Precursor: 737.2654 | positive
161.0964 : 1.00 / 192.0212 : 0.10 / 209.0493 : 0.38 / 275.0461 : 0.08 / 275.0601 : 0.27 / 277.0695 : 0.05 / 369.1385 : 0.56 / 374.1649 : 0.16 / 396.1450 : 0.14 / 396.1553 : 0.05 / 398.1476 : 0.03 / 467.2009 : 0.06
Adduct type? [2M+H]+. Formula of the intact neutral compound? C19H20N4O2S. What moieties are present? amide, benzene ring, pyrazole, thiazole. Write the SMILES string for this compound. Cn1cc(-c2nc(C(=O)NC3CC(C)(C)Oc4ccccc43)cs2)cn1. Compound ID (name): N-(2,2-dimethyl-3,4-dihydro-2H-1-benzopyran-4-yl)-2-(1-methyl-1H-pyrazol-4-yl)-1,3-thiazole-4-carboxamide. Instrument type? Bruker timsTOF Pro 2. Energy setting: stepped 20/40/60 eV. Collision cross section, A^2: 262.7.
